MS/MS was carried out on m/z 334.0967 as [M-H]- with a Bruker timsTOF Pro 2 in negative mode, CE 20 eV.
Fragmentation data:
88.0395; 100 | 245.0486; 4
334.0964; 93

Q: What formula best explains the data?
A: C16H18ClN3O3
Q: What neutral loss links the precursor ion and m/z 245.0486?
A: C3H7NO2
Q: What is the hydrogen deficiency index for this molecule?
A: 9
Q: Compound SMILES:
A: Cc1nn(-c2ccc(Cl)cc2)c(C)c1CC(=O)NC(C)C(=O)O
